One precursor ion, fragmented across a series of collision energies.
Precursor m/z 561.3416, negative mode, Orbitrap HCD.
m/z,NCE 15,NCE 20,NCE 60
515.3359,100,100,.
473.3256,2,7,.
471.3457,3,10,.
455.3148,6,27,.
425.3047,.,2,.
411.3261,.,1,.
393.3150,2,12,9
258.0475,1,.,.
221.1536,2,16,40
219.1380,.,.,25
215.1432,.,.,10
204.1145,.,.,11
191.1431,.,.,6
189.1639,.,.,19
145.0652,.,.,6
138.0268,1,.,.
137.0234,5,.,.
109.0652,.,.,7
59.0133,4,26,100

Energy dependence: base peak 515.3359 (C31H47O6-) at low CE -> 59.0133 (C2H3O2-) at high CE.
Selected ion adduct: [M+HCOO]-
MolecularFormula: C31H48O6
Resolved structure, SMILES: CC12CCC(O)C(C)C1CCC1(C)C2C(O)CC2C(=C(CCC=C(C)C)C(=O)O)C(OC(C)=O)CC21C
Which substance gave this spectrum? fusidic acid
Detected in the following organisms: Escherichia coli
